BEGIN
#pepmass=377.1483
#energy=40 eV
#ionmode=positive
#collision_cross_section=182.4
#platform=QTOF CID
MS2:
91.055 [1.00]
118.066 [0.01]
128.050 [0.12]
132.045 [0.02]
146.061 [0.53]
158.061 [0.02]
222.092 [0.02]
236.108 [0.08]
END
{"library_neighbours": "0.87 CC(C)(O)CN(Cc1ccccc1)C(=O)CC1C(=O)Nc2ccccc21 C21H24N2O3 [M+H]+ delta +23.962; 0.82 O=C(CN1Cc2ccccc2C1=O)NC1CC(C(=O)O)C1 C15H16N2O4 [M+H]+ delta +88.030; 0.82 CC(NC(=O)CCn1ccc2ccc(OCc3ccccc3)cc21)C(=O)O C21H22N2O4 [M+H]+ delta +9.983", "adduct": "[M+H]+", "formula": "C20H19F3N2O2", "smiles": "O=C1Nc2ccccc2C1CC(=O)N(CCC(F)(F)F)Cc1ccccc1"}
